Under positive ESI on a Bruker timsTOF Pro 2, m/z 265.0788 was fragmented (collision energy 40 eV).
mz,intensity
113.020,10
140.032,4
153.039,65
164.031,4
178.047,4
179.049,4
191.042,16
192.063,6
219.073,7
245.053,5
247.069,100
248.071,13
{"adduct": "[M+H]+", "neutral_losses": "H2O (water) to 247.069; C3H6O2 (C3H6O2 (methyl acetate or propionic acid)) to 191.042", "formula": "C13H10F2N2O2", "smiles": "O=C(O)c1nn(-c2cc(F)cc(F)c2)c2c1CCC2"}
